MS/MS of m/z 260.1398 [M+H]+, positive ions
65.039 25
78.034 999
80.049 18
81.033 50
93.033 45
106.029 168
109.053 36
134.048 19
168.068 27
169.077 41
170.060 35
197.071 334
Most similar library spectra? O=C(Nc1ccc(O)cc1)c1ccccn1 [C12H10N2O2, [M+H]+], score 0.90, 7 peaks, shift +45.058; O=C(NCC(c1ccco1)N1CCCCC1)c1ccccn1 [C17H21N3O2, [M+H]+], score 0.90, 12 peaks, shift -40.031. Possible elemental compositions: C14H17N3O2 (+1.7 ppm), C11H18FN3O3 (-2.7 ppm), C11H21ClF3N (+4.1 ppm), C9H17F4N3O (+6.7 ppm); 12 CHNOPSFCl formulas within 10 ppm. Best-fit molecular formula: C14H17N3O2. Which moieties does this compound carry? amide, tertiary amine, pyridine, furan. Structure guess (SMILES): CN(C)C(CNC(=O)c1ccccn1)c1ccco1. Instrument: Bruker timsTOF Pro 2. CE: 40 eV. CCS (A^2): 156.3.
